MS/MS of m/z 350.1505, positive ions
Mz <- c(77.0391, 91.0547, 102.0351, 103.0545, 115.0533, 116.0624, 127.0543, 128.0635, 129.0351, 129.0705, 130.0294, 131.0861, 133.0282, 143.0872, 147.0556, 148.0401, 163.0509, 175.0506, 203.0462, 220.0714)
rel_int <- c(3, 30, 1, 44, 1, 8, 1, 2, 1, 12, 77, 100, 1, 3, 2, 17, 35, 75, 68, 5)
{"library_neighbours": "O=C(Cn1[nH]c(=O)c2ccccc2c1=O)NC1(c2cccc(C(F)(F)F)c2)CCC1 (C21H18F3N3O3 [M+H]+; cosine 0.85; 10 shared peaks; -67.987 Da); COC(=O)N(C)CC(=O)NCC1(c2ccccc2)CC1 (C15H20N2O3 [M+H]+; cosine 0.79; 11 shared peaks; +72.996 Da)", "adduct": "[M+H]+", "formula": "C20H19N3O3", "groups": "amide; benzene ring", "smiles": "O=C(Cn1[nH]c(=O)c2ccccc2c1=O)NC1(c2ccccc2)CCC1", "instrument": "Bruker timsTOF Pro 2", "collision_energy": "40 eV", "ccs": "250.4"}
